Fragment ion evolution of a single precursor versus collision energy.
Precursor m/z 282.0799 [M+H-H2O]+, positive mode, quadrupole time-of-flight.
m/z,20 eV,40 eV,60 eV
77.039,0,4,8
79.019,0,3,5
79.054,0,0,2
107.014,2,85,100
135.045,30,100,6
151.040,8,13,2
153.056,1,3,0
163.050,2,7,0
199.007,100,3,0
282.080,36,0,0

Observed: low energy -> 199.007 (C8H7O4S+) base peak; high energy -> 107.014 (C6H3O2+) base peak.
Deduce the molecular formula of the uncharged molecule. C13H17NO5S. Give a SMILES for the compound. CN(C1(CO)CC1)S(=O)(=O)c1ccc2c(c1)OCCO2.
